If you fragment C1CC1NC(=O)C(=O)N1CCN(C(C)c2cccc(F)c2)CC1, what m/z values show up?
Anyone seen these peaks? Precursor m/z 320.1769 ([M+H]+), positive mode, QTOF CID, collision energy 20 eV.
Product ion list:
-----
[198.124,1.00]
[123.061,0.51]
[113.071,0.40]
[320.177,0.23]
[87.092,0.13]
[155.082,0.07]
[133.076,0.03]
[103.054,0.03]
-----
